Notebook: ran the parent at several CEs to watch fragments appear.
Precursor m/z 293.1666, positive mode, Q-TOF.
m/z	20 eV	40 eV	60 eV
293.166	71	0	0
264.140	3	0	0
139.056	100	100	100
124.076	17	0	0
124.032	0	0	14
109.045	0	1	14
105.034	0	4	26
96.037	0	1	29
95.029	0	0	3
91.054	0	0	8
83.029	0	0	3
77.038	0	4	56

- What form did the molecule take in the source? [M+H]+
- Assign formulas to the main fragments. 139.056 C8H8FO+; 124.076 C7H10NO+; 124.032 C7H5FO+; 109.045 C7H6F+; 105.034 C7H5O+; 96.037 C6H5F+; 77.038 C6H5+
- MolecularFormula: C16H21FN2O2
- Putative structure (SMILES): COc1ccc(CN(C)C(=O)C2CC3CNCC32)cc1F
